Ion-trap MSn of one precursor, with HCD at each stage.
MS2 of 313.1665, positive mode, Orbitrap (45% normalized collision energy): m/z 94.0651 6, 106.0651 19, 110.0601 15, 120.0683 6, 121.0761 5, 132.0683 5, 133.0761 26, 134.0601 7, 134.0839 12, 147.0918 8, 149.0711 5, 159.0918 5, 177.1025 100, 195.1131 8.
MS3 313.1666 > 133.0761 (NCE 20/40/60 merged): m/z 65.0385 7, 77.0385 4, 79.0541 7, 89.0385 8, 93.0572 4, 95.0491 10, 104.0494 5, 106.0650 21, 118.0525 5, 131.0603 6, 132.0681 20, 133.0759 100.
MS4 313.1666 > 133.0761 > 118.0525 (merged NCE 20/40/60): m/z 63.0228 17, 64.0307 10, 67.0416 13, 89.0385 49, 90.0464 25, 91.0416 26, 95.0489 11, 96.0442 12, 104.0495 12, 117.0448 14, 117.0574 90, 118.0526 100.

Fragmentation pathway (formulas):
C17H21N4O2+ -(C9H12N2O2)-> C8H9N2+ -(CH3)-> C7H6N2+
1. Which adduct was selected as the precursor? [M+H]+
2. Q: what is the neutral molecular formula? C17H20N4O2
3. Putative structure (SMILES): Cc1cccc(C(=O)NCc2cccc(N3CCOCC3)n2)n1
